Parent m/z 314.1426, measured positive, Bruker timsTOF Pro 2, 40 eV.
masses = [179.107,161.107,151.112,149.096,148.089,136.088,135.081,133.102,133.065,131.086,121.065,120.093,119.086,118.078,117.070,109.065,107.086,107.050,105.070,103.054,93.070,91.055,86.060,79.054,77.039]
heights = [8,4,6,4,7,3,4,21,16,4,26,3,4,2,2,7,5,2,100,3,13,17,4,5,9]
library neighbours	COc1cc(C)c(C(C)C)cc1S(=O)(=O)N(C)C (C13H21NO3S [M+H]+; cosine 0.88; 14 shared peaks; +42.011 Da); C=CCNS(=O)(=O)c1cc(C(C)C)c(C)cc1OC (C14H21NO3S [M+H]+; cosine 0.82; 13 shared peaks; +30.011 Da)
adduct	[M+H]+
candidate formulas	C14H21FN3O2P (-0.7 ppm), C13H17F2N5O2 (+0.9 ppm), C15H23NO4S (+1.7 ppm), C11H22F2N3O3P (-4.3 ppm); 33 CHNOPSFCl formulas within 10 ppm
formula	C15H23NO4S
fragments	133.102 C10H13+; 121.065 C8H9O+; 105.070 C8H9+; 93.070 C7H9+; 91.055 C7H7+
groups	methoxy; sulfonamide; benzene ring; morpholine
smiles	COc1cc(C)c(C(C)C)cc1S(=O)(=O)N1CCOCC1
